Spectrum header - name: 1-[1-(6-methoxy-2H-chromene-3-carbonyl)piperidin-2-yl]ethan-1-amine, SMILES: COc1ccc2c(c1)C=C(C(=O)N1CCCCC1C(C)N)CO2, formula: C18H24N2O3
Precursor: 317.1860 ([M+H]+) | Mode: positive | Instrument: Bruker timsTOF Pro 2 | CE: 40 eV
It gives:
peak 95.0863 I=6 (C7H11+), peak 112.1127 I=12 (C7H14N+), peak 118.0421 I=6 (C8H6O+), peak 145.0655 I=7 (C10H9O+), peak 146.0367 I=8 (C9H6O2+), peak 161.0602 I=100 (C10H9O2+), peak 189.0553 I=72 (C11H9O3+), peak 300.1599 I=6 (C18H22NO3+)
